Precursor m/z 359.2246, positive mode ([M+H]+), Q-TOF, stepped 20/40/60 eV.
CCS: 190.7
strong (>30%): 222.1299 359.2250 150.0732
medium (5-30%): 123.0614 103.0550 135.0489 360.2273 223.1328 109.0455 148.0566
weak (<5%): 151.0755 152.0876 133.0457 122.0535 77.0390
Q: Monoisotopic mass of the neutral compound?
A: 358.2169
Q: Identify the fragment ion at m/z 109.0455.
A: C7H6F+
Q: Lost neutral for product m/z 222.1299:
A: C7H11N3
Q: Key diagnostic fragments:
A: 109.0455 = fluorobenzyl; 77.0390 = phenyl
Q: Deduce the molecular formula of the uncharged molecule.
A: C20H27FN4O
Q: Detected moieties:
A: tertiary amine; benzene ring; morpholine; aryl fluoride
Q: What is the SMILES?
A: CC1(C)COC(c2cccc(F)c2)CN1Cc1nnc2n1CCCCC2
